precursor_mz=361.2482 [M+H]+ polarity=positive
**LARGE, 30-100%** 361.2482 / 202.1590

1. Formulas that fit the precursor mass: C21H32N2O3 (-1.0 ppm), C15H33N6O2P (+1.8 ppm), C16H32F4N2O2 (+2.6 ppm), C14H32N8OS (-2.9 ppm); 10 CHNOPSFCl formulas within 5 ppm
2. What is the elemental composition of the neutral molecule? C21H32N2O3
3. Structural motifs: carboxylic acid; amide; tertiary amine; benzene ring; piperidine
4. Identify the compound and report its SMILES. CCC(C)C(NC(=O)C(C)N1CCC(Cc2ccccc2)CC1)C(=O)O
5. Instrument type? Orbitrap ID-X
6. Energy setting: NCE 20
